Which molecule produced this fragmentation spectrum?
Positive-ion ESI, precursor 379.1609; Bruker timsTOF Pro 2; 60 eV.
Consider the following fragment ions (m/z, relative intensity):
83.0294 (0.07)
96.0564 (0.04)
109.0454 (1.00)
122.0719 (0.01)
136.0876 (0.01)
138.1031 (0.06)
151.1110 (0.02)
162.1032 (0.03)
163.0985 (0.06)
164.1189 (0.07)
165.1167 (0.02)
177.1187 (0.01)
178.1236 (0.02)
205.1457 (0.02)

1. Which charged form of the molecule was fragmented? [M+H]+
2. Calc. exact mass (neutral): 378.1526
3. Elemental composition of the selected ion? C18H24FN4O2S+
4. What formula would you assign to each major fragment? 138.1031 C7H12N3+; 109.0454 C7H6F+
5. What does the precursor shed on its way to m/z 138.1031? C11H12FNO2S
6. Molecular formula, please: C18H23FN4O2S
7. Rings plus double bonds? 9
8. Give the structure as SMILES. O=S(=O)(Cc1ccc(F)cc1)N1CCCC1c1nnc2n1CCCCC2
